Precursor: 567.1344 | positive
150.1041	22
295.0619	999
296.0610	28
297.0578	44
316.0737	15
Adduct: [2M+Na]+
Formula: C12H14ClFN2O2
Fragments: 295.0619 C12H14ClFN2NaO2+
Rdbe: 6
Instrument: Bruker timsTOF Pro 2
Collision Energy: 20/40/60 eV combined
Ccs: 223.0
